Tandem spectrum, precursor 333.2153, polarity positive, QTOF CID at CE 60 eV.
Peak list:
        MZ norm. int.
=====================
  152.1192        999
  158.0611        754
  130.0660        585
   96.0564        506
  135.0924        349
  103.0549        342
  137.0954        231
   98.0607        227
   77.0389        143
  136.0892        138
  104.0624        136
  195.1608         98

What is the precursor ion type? [M+H]+
Neutral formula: C15H24N8O
Identify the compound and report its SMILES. CC(C)(C)c1n[nH]c(C2CN(Cc3nnnn3C3CC3)CCO2)n1
